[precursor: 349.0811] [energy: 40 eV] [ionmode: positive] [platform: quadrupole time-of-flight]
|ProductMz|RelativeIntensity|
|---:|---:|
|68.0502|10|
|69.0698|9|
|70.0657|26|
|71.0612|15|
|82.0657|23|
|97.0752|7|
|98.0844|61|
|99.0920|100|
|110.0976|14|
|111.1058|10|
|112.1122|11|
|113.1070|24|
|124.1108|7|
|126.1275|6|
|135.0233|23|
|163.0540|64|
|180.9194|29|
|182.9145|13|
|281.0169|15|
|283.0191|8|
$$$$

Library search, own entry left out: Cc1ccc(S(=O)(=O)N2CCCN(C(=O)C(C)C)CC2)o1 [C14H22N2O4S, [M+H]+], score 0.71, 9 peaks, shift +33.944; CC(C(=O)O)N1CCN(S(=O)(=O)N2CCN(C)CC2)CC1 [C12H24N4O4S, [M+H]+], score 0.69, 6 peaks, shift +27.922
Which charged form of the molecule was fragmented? [M+H]+
Formulas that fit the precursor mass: C14H21ClN2O2S2 (+1.5 ppm), C15H8F4N6 (-2.4 ppm), C14H16Cl2F2N4 (+5.2 ppm), C12H12ClF3N6O (+7.2 ppm); 118 CHNOPSFCl formulas within 10 ppm
Candidate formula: C14H21ClN2O2S2
Label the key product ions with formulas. 180.9194 C4H2ClO2S2+; 99.0920 C5H11N2+; 98.0844 C5H10N2+
Which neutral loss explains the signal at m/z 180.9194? C10H20N2
Report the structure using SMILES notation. O=S(=O)(c1ccc(Cl)s1)N1CCCN(CC2CCC2)CC1
Compound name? 1-[(5-chlorothiophen-2-yl)sulfonyl]-4-(cyclobutylmethyl)-1,4-diazepane
